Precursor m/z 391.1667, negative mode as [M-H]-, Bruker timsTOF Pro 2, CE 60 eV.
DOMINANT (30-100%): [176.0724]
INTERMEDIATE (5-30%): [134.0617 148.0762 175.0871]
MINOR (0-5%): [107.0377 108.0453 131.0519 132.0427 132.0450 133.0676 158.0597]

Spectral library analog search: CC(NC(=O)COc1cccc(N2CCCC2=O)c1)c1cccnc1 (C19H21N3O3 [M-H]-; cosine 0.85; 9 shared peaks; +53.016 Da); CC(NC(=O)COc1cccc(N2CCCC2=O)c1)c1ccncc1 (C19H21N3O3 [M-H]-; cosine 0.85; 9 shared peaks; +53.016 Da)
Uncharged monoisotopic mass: 392.1736
Possible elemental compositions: C23H24N2O4 (+0.9 ppm), C18H27F3N2O2S (-1.4 ppm), C16H29N2O7P (+7.0 ppm), C20H28N2O4S (-7.7 ppm), C18H22F2N6O2 (-8.3 ppm); 109 CHNOPSFCl formulas within 10 ppm
Which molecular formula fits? C23H24N2O4
Can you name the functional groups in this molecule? amide, lactam, benzene ring, furan
Compound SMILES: Cc1c(C(C)NC(=O)COc2cccc(N3CCCC3=O)c2)oc2ccccc12
